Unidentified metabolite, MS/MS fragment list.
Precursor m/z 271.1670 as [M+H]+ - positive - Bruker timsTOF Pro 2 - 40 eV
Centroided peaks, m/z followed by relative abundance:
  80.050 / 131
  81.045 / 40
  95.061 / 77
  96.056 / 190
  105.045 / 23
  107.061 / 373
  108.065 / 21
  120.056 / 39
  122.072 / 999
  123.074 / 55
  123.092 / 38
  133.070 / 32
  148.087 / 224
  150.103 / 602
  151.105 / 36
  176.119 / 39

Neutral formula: C14H18N6
SMILES: Cc1cnc(C)c(N2CCN(c3cccnn3)CC2)n1
